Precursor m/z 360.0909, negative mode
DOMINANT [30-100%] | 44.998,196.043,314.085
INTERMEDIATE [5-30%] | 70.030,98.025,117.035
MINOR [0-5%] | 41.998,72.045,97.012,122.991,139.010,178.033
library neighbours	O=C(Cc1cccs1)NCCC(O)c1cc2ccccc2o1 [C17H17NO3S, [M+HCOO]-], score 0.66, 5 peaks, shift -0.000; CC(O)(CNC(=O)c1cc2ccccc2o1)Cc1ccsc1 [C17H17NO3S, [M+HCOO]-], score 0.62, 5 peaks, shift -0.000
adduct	[M+HCOO]-
candidate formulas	C15H19F2NS2 (0.0 ppm), C17H17NO3S (-0.7 ppm), C15H11F2N5O (-1.5 ppm), C18H10FN5 (+2.1 ppm), C12H17F4NO2S (+3.4 ppm); 24 CHNOPSFCl formulas within 5 ppm
formula	C17H17NO3S
fragments	314.085 C17H16NO3S-, 196.043 C9H10NO2S-, 98.025 C4H4NO2-
diagnostic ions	41.998 = cyanate
smiles	CC(O)(CNC(=O)Cc1ccsc1)c1cc2ccccc2o1
instrument	Orbitrap ID-X, MSn scans merged into one pseudo-MS2
collision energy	merged NCE 15/20/40/60
